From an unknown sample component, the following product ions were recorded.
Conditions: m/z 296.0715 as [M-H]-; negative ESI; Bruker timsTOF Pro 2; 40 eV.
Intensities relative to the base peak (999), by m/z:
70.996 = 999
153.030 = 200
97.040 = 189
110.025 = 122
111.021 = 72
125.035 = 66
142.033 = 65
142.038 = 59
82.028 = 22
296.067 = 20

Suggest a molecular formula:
C12H15N3O4S
Which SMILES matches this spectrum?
COCc1nc(C)c(C(=O)NC2CCC(=O)NC2=O)s1
